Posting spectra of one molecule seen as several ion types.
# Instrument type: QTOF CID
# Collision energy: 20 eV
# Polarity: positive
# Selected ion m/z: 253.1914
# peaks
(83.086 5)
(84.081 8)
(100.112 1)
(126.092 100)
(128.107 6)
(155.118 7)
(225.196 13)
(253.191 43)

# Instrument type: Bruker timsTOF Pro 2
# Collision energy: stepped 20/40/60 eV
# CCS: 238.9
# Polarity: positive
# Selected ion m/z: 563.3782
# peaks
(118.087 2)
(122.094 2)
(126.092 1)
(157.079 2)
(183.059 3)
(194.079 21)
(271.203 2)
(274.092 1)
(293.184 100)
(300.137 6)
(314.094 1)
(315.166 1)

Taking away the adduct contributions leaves 270.1947 from 253.1914 as [M+H-H2O]+; 270.1945 from 563.3782 as [2M+Na]+.
{"formula": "C14H26N2O3", "fragments": "from the [2M+Na]+ precursor, 293.184 C14H26N2NaO3+, 194.079 C8H13NNaO3+", "smiles": "CCC(CC)(CNC(=O)N1CCCC1(C)C)C(=O)O"}
